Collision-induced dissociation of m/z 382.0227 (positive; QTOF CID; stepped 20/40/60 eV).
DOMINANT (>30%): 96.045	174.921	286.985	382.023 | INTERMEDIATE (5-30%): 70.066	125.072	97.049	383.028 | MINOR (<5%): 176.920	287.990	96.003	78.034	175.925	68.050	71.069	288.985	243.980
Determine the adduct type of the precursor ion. [M+H]+
Uncharged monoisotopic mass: 381.0147
Predicted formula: C15H16BrN3O2S
Determine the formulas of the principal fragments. 286.985 C10H12BrN2OS+, 174.921 C5H4BrS+, 125.072 C6H9N2O+, 96.045 C5H6NO+, 70.066 C4H8N+
Class-specific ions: 70.066 = pyrrolinium (proline/pyrrolidine immonium)
Connectivity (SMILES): O=C(NCc1cc(Br)cs1)N1CCC(Oc2ccncc2)C1
